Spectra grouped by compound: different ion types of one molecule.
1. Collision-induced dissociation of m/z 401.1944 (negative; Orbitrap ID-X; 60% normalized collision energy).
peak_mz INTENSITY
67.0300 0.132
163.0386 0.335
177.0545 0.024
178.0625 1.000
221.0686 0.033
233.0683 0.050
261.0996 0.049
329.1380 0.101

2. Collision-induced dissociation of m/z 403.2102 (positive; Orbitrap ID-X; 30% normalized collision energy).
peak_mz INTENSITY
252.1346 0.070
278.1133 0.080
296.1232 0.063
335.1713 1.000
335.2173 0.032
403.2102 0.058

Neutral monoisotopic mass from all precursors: 402.2017 from 401.1944 as [M-H]-, 402.2029 from 403.2102 as [M+H]+.
1. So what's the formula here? C19H26N6O4
2. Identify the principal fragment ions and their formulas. from the [M+H]+ precursor, 335.1713 C16H23N4O4+; 278.1133 C13H16N3O4+; 252.1346 C12H18N3O3+
3. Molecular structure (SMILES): COCCCn1c(C(=O)NCCCn2ccnc2)cc2c(=O)n(C)c(=O)n(C)c21
